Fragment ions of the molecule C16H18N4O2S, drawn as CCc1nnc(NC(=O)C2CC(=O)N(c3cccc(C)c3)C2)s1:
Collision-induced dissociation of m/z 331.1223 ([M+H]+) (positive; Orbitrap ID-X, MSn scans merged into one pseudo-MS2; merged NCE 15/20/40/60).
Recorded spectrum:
43.029 20
47.990 8
55.018 34
65.038 11
75.001 27
88.022 4
91.054 14
113.017 13
120.081 49
130.043 100
142.043 8
156.023 5
184.054 81
202.086 16
212.049 86
331.122 19
